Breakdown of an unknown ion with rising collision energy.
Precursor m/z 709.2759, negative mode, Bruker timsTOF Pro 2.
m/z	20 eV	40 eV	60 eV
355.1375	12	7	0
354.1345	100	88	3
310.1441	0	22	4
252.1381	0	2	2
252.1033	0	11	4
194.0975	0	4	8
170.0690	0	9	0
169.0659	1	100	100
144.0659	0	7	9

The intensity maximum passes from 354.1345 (C20H20NO5-) at low energy to 169.0659 (C12H9O-) at high energy.
Ion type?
[2M-H]-
What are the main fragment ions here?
354.1345 C20H20NO5-, 310.1441 C19H20NO3-, 252.1033 C16H14NO2-, 169.0659 C12H9O-
Provide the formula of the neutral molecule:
C20H21NO5
Output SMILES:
O=C(O)CC1COCCN1C(=O)COc1ccccc1-c1ccccc1
